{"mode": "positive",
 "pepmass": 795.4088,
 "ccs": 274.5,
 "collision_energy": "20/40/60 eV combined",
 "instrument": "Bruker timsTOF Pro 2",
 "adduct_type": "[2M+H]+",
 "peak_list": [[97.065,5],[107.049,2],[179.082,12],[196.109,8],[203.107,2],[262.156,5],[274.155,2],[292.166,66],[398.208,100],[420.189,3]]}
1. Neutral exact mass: 397.2002
2. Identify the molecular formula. C22H27N3O4
3. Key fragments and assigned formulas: 398.208 C22H28N3O4+; 292.166 C15H22N3O3+; 179.082 C9H11N2O2+
4. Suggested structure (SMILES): CC1Cc2c(C(=O)N3Cc4ccccc4OC4(CCOCC4)C3)n[nH]c2C(C)O1
